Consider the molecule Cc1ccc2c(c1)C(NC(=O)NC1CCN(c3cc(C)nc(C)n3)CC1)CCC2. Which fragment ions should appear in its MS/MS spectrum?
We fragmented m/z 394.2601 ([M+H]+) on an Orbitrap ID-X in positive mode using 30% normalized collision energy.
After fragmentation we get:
Intermediate (5 to 30%): 190.134 [C11H16N3+],207.161 [C11H19N4+],394.259 [C23H32N5O+]. Dominant (over 30%): 145.101 [C11H13+],233.140 [C12H17N4O+],250.166 [C12H20N5O+].
